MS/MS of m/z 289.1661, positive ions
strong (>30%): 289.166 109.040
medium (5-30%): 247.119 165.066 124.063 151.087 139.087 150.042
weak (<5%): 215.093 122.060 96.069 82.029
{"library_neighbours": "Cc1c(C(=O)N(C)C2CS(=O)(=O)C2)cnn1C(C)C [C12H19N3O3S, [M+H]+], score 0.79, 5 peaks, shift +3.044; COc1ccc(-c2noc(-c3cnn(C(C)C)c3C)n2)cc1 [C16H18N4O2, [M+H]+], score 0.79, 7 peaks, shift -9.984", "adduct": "[M+H]+", "formula": "C15H20N4O2", "groups": "amide; methoxy; pyridine; pyrazole", "smiles": "c1nn(C(C)C)c(C)c1C(=O)Nc1ccc(OC)nc1C", "instrument": "Bruker timsTOF Pro 2", "collision_energy": "stepped 20/40/60 eV", "ccs": "174.8"}
